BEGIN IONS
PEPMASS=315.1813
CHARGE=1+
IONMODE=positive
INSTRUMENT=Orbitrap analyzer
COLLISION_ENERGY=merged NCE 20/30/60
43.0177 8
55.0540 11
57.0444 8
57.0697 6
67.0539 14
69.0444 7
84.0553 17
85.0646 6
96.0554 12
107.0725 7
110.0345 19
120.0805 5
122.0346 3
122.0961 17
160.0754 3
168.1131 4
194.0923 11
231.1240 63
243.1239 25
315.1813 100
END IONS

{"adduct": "[M+H]+", "formula": "C17H22N4O2", "smiles": "C(=O)(Nc1ccc(C)c(C)c1)Nc1cnn(C2CCOCC2)c1"}
